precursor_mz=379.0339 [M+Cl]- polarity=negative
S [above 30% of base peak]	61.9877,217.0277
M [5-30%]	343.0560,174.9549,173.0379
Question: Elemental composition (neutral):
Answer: C14H14F2N2O4S
Question: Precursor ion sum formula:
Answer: C14H14ClF2N2O4S-
Question: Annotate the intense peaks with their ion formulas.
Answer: 343.0560 C14H13F2N2O4S-
Question: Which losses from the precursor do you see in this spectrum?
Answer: ClH (hydrogen chloride) to 343.0560
Question: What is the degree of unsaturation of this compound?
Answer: 8
Question: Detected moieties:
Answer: ester; sulfonamide; benzene ring; aryl fluoride
Question: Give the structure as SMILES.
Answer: CCN1C=C(C(=O)OCc2cc(F)cc(F)c2)C(C)=NS1(=O)=O
Question: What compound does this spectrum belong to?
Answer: 3,5-DIFLUOROBENZYL 2-ETHYL-5-METHYL-2H-1,2,6-THIADIAZINE-4-CARBOXYLATE 1,1-DIOXIDE
Question: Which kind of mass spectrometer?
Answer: Orbitrap ID-X
Question: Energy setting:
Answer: NCE 15
